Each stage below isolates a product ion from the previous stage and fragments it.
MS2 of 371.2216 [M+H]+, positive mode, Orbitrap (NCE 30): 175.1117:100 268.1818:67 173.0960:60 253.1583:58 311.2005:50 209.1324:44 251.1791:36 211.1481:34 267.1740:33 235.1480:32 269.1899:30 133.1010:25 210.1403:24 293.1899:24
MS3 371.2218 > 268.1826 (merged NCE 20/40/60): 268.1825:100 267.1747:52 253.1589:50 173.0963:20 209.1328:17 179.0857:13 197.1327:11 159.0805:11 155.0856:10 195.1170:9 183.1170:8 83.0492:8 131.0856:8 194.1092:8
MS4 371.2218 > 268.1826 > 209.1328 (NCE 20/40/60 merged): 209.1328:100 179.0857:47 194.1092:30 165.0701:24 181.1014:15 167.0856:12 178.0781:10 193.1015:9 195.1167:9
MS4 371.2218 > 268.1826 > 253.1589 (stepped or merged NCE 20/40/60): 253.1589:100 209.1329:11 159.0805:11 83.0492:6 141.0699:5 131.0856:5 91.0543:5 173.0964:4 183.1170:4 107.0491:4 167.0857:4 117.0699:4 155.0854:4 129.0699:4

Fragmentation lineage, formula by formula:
C23H31O4+ -(C4H7O3)-> C19H24O+ -(C3H7O)-> C16H17+
C23H31O4+ -(C4H7O3)-> C19H24O+ -(CH3)-> C18H21O+
FORMULA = C23H30O4
NAME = Nomegestrol acetate
SMILES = CC(=O)OC1(C(C)=O)CCC2C3C=C(C)C4=CC(=O)CCC4C3CCC21C
